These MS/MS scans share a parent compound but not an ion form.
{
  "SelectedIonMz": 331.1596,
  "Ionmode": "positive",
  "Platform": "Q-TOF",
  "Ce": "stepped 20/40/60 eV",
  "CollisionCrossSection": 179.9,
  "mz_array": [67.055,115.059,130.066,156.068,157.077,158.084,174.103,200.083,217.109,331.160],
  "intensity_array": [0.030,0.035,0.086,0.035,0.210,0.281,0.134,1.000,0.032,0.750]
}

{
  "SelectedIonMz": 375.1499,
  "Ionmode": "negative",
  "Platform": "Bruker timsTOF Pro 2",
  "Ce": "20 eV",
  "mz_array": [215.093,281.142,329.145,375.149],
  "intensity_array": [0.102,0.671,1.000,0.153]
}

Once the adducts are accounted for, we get 330.1523 from 331.1596 as [M+H]+; 330.1517 from 375.1499 as [M+HCOO]-.
Proposed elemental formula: C17H22N4OS
What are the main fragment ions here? from the [M+H]+ precursor, 200.083 C11H10N3O+, 174.103 C10H12N3+, 158.084 C10H10N2+, 157.077 C10H9N2+, 115.059 C6H11S+
SMILES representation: CSC1CCC(NC(=O)NCc2cccc(-n3ccnc3)c2)C1
Which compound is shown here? 1-{[3-(1H-imidazol-1-yl)phenyl]methyl}-3-[3-(methylsulfanyl)cyclopentyl]urea
